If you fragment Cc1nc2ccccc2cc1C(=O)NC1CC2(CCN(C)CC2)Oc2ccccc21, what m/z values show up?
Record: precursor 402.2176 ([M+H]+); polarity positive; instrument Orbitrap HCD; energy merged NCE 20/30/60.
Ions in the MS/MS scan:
strong (>30%): 44.0494 216.1386
medium (5-30%): 70.0648 112.1120 142.0648 145.0644 160.0753 170.0600 187.0866 402.2178
weak (<5%): 107.0487 109.0882 172.0758 173.0963 291.1134
